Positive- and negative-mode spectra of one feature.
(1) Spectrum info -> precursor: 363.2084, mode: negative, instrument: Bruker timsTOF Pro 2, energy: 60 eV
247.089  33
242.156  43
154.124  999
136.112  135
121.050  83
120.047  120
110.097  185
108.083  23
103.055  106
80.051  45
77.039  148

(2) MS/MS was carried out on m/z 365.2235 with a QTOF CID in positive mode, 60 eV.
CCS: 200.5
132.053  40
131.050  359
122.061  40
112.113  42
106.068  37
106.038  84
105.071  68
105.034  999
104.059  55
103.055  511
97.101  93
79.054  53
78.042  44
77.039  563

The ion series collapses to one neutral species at 364.2157 from 363.2084 as [M-H]-, 364.2162 from 365.2235 as [M+H]+.
FORMULA	C23H28N2O2
FRAGMENTS	from the [M+H]+ precursor, 131.050 C9H7O+; 105.034 C7H5O+; 103.055 C8H7+; 97.101 C7H13+; 77.039 C6H5+
SMILES	O=C(CC(NC(=O)c1ccccc1)c1ccccc1)NC1CCCCCC1
